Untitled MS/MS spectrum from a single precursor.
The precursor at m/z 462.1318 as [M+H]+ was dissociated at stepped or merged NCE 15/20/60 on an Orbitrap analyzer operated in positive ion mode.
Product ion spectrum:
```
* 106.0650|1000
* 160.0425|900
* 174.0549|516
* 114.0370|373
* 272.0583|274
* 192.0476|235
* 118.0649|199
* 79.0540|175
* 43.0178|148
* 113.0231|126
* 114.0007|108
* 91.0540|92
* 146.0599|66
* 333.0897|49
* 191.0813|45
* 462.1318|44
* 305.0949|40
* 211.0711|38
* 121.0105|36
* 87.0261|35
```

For [M+H]+ the neutral molecule weighs 462.1318 - 1.0073 = 461.1245.
Candidates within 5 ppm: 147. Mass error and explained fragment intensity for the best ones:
C15H24N7O6PS -0.3 ppm, 100%
C16H24ClN7O5S -0.6 ppm, 100%
C21H23N3O7S -2.5 ppm, 100%
Parsimony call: C21H23N3O7S (-2.5 ppm, RDBE 12) beats C15H24N7O6PS, which covers the fragments equally but needs more heteroatom kinds.
Proposed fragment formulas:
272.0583 C11H14NO5S+, loss of C10H10N2O2
192.0476 C10H10NOS+, loss of C11H14N2O6
174.0549 C10H8NO2+, loss of C11H16N2O5S
160.0425 C6H10NO2S+, loss of C15H14N2O5
118.0649 C8H8N+, loss of C13H16N2O7S
114.0370 C5H8NS+, loss of C16H16N2O7
106.0650 C7H8N+, loss of C14H16N2O7S
It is Lenampicillin, C21H23N3O7S; SMILES string C(N)(C(=O)NC1C(=O)N2C1SC(C)(C)C2C(=O)OCc1oc(=O)oc1C)c1ccccc1.
How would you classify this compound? Lactams / Beta lactams
